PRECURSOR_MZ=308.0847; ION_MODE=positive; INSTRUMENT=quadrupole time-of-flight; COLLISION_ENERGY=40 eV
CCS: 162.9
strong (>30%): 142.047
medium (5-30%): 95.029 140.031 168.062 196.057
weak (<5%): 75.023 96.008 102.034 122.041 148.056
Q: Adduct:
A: [M+H]+
Q: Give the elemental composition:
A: C14H11F2N3O3
Q: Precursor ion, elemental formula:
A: C14H12F2N3O3+
Q: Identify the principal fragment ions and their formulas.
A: 196.057 C10H8F2NO+; 168.062 C9H8F2N+; 142.047 C7H6F2N+; 140.031 C7H4F2N+; 95.029 C6H4F+
Q: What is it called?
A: N-[1-(2,6-difluorophenyl)-2-oxopyrrolidin-3-yl]-1,2-oxazole-3-carboxamide
Q: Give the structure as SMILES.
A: O=C(NC1CCN(c2c(F)cccc2F)C1=O)c1ccon1
